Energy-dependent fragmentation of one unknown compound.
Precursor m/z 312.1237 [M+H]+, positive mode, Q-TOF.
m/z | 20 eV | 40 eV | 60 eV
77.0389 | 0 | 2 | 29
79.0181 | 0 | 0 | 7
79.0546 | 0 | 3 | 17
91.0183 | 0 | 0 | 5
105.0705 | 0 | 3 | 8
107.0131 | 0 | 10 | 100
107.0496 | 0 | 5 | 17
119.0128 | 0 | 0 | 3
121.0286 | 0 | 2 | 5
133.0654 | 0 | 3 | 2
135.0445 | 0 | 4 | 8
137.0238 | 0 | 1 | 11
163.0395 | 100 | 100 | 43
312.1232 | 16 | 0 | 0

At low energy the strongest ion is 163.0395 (C9H7O3+), but at high energy 107.0131 (C6H3O2+) outgrows it.
{"fragments": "163.0395 C9H7O3+, 137.0238 C7H5O3+, 107.0496 C7H7O+, 107.0131 C6H3O2+, 79.0546 C6H7+, 77.0389 C6H5+", "formula": "C18H17NO4", "smiles": "O=C(NCC1Cc2ccccc2O1)c1cccc2c1OCCO2", "name": "N-[(2,3-dihydro-1-benzofuran-2-yl)methyl]-2,3-dihydro-1,4-benzodioxine-5-carboxamide"}
